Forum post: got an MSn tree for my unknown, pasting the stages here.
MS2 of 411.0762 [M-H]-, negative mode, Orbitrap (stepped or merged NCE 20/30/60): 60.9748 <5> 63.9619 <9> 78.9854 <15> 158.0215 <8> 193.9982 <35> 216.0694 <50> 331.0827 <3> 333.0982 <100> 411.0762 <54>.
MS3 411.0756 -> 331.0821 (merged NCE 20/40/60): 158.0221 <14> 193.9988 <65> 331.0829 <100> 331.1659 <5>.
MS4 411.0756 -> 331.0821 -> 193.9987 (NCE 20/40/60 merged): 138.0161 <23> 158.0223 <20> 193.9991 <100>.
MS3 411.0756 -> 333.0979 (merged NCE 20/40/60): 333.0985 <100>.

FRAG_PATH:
C16H19ClF3N2O3S- -(CH4O2S)-> C15H15ClF3N2O- -(C8H11NO)-> C7H4ClF3N-
C16H19ClF3N2O3S- -(CH2O2S)-> C15H17ClF3N2O-
Formula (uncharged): C16H20ClF3N2O3S
Connectivity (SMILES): CS(=O)(=O)N(CC(=O)Nc1cc(C(F)(F)F)ccc1Cl)C1CCCCC1
